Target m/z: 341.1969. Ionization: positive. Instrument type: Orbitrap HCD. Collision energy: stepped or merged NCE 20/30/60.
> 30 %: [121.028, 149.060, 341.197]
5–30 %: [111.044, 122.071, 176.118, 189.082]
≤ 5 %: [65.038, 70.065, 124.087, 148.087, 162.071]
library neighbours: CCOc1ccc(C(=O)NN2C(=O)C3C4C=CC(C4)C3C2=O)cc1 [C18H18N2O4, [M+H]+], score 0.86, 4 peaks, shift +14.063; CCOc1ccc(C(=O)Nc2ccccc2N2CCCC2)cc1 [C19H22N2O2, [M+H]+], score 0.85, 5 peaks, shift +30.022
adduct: [M+H]+
formula: C19H24N4O2
fragments: 176.118 C10H14N3+, 149.060 C9H9O2+, 148.087 C8H10N3+, 124.087 C6H10N3+, 122.071 C6H8N3+, 121.028 C7H5O2+, 70.065 C4H8N+, 65.038 C5H5+
smiles: CCOc1ccc(C(=O)NC2CCCN(c3ccc(C)nn3)C2)cc1
